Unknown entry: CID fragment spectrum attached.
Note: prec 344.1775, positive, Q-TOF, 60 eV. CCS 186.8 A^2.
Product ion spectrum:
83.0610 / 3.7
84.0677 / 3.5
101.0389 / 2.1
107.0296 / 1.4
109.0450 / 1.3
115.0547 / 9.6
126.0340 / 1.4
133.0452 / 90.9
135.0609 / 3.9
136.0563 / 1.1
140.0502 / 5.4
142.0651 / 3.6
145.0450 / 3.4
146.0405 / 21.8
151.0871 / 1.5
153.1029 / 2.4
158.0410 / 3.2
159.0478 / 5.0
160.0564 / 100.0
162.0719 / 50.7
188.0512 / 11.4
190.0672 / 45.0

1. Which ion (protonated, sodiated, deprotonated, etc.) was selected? [M+H]+
2. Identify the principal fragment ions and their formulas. 190.0672 C11H9FNO+; 188.0512 C11H7FNO+; 162.0719 C10H9FN+; 160.0564 C10H7FN+; 146.0405 C9H5FN+
3. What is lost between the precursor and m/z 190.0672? C8H14N2O
4. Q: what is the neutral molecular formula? C19H22FN3O2
5. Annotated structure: Cc1nc2cc(F)ccc2cc1C(=O)N1CCN(C2CCOC2)CC1
6. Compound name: 7-fluoro-2-methyl-3-[4-(oxolan-3-yl)piperazine-1-carbonyl]quinoline
